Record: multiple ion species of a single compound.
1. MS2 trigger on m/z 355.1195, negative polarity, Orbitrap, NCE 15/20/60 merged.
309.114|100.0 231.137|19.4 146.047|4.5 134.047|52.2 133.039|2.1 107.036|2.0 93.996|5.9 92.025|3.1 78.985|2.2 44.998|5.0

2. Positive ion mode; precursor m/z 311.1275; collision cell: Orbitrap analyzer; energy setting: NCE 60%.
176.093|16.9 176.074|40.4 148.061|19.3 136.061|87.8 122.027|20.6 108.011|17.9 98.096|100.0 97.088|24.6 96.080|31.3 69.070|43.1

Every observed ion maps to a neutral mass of 310.1213 from 355.1195 as [M+HCOO]-, 310.1202 from 311.1275 as [M+H]+.
{"formula": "C12H18N6O2S", "fragments": "from the [M+HCOO]- precursor, 309.114 C12H17N6O2S-, 231.137 C11H15N6-, 146.047 C6H4N5-, 134.047 C5H4N5-, 93.996 CH4NO2S-", "smiles": "CS(=O)(=O)N1CCC(CNc2ncnc3[nH]ncc23)CC1"}
